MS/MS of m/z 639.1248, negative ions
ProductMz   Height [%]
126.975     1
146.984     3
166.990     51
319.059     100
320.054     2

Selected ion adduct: [2M-H]-. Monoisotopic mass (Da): 320.0667. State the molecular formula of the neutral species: C10H11F3N6OS. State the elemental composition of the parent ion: C20H21F6N12O2S2-. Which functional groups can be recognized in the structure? urea, thiazole, trifluoromethyl. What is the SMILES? Cc1nnc(CNC(=O)Nc2nc(C(F)(F)F)cs2)n1C. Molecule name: 3-[(4,5-dimethyl-4H-1,2,4-triazol-3-yl)methyl]-1-[4-(trifluoromethyl)-1,3-thiazol-2-yl]urea. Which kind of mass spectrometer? Bruker timsTOF Pro 2. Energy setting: 20/40/60 eV combined. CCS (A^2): 275.7.
